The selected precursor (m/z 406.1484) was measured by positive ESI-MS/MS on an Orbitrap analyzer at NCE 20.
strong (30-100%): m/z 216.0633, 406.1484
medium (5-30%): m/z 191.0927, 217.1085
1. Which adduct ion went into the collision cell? [M+H]+
2. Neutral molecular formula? C19H18F3N5O2
3. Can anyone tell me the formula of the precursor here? C19H19F3N5O2+
4. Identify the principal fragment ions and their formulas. 217.1085 C11H13N4O+, 216.0633 C10H9F3NO+, 191.0927 C9H11N4O+
5. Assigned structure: O=C(NCCn1nc(-n2nc(C)cc2C)ccc1=O)c1cccc(C(F)(F)F)c1
